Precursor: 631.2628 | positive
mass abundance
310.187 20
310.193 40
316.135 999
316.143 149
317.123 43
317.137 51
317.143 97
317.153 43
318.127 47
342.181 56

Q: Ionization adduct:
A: [2M+H]+
Q: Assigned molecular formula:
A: C14H17N7S
Q: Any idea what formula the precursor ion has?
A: C28H35N14S2+
Q: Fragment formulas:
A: 316.135 C14H18N7S+
Q: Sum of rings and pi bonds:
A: 10
Q: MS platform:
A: Bruker timsTOF Pro 2
Q: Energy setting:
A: 20 eV
Q: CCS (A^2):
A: 254.1
